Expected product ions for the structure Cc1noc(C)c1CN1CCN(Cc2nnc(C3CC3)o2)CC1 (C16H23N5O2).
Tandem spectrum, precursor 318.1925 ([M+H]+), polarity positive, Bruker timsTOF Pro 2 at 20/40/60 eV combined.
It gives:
Strong, 30-100%: [68.0496 [C4H6N+], 99.0918 [C5H11N2+], 110.0603 [C6H8NO+], 208.1451 [C11H18N3O+]]
Medium, 5-30%: [70.0652 [C4H8N+], 97.0760 [C5H9N2+], 209.1438, 318.1926 [C16H24N5O2+]]
Weak, 0-5%: [84.0684 [C4H8N2+], 207.1250 [C10H15N4O+], 220.1085]
Ion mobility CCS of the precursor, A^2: 175.7
